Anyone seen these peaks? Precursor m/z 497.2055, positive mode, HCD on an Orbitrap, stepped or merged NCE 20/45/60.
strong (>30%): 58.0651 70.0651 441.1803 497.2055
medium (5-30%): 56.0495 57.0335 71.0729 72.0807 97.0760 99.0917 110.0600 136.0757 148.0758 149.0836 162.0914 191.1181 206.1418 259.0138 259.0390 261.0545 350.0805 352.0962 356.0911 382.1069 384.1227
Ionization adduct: [M+H]+
Chemical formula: C25H29ClN6O3
Deduced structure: CCC(=O)Nc1cccc(Oc2nc(Nc3ccc(N4CCN(C)CC4)cc3OC)ncc2Cl)c1
